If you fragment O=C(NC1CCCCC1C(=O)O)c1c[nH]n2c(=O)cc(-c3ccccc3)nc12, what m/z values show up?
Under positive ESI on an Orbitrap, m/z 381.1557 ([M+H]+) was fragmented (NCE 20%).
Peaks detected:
tall: 256.0718 | medium: 144.1019 [C7H14NO2+]	381.1558 [C20H21N4O4+]	363.1450 [C20H19N4O3+]	109.0647 [C7H9O+]	255.0878 [C13H11N4O2+] | short: 237.0773 [C13H9N4O+]	238.0629
